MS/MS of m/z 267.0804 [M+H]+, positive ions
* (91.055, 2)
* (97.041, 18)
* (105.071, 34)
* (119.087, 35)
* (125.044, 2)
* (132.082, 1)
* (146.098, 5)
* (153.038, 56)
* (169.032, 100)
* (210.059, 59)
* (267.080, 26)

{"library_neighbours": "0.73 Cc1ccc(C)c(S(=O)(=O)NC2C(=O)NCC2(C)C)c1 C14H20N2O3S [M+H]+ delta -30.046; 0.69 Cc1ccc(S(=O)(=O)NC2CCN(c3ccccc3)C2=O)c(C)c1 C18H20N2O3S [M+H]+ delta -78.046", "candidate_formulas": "C12H14N2O3S (+2.3 ppm), C13H7FN6 (+5.6 ppm), C8H14N2O8 (-7.1 ppm), C11H17Cl2FN2 (-8.1 ppm), C6H14ClF3N4O2 (-9.8 ppm); 32 CHNOPSFCl formulas within 10 ppm", "formula": "C12H14N2O3S", "smiles": "Cc1ccc(S(=O)(=O)Cc2nonc2C)cc1C", "instrument": "Bruker timsTOF Pro 2", "collision_energy": "20 eV"}
